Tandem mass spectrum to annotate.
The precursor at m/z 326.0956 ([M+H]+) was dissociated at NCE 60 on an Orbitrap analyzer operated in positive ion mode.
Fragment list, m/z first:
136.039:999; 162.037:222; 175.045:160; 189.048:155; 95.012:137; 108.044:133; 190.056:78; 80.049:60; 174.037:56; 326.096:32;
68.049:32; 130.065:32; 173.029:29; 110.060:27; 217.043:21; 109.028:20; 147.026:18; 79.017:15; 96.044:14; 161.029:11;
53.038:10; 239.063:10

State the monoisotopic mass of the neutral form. 325.0885
Can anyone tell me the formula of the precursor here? C17H16N3O2S+
Note: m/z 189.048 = C10H9N2S+
Provide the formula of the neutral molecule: C17H15N3O2S
Notes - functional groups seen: amide, methoxy, pyridine, thiophene
SMILES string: COc1ccc(C(=O)NCc2ccnc(-c3cccs3)c2)cn1
Compound: 6-methoxy-N-((2-(thiophen-2-yl)pyridin-4-yl)methyl)nicotinamide
